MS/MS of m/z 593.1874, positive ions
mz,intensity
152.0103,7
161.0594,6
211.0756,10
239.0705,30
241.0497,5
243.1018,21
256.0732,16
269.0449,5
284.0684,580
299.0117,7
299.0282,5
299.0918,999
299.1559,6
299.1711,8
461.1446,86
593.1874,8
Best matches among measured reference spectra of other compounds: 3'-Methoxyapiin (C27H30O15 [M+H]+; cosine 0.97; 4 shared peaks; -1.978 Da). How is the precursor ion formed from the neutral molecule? [M+H]+. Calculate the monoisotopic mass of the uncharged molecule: 592.1792. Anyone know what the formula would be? C28H32O14. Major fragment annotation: 461.1446 C23H25O10+; 299.0918 C17H15O5+; 284.0684 C16H12O5+; 239.0705 C15H11O3+. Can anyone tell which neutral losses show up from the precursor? C5H8O4 (an anhydropentose) to 461.1446. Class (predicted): Isoflavonoids / Isoflavonoid O-glycosides. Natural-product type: Shikimates and Phenylpropanoids; Isoflavonoids; Isoflavones. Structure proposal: COc1ccc(-c2coc3c(OC)c(OC4OC(COC5OCC(O)(CO)C5O)C(O)C(O)C4O)ccc3c2=O)cc1. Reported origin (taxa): Glycosmis pentaphylla. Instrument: Orbitrap ID-X. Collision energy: stepped or merged NCE 15/20/60.
